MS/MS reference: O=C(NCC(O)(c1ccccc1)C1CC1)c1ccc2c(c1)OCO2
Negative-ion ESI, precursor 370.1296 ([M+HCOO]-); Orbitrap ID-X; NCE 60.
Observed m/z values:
**dominant, 30-100%** 44.9979 [CHO2-]
**intermediate, 5-30%** 91.0187 [C6H3O-],109.0294 [C6H5O2-],246.0773 [C13H12NO4-]
**minor, 0-5%** 41.9982 [CNO-],121.0294 [C7H5O2-],124.0402 [C6H6NO2-],148.0403 [C8H6NO2-],164.0353 [C8H6NO3-]
